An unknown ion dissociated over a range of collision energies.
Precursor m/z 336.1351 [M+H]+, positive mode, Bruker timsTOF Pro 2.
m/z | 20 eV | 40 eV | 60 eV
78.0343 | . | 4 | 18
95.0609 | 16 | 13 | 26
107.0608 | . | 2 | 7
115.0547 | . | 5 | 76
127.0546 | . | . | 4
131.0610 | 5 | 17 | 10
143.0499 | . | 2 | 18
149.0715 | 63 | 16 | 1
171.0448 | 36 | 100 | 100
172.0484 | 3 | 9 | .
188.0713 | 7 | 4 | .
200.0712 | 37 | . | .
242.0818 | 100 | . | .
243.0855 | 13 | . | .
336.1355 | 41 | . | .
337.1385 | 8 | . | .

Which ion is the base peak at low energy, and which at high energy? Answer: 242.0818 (C14H12NO3+) and 171.0448 (C11H7O2+), respectively.
- Identify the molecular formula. C19H17N3O3
- Compound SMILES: O=C(CCNC(=O)c1occc1-c1ccccc1)Nc1ccccn1
